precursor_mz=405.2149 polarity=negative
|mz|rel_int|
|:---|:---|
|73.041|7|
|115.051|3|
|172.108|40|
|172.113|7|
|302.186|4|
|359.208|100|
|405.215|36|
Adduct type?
[M+HCOO]-
Molecular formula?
C19H28N4O3
Fragmentation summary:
359.208 C19H27N4O3-, 302.186 C17H24N3O2-, 172.113 C12H14N-, 172.108 C7H14N3O2-, 73.041 C2H5N2O-
Report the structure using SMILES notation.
CNC(=O)NCC1CN(C(=O)NCC2(c3ccccc3)CCC2)CCO1
Substance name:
2-{[(methylcarbamoyl)amino]methyl}-N-[(1-phenylcyclobutyl)methyl]morpholine-4-carboxamide
Instrument:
Bruker timsTOF Pro 2
Which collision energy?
20 eV
CCS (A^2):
196.1
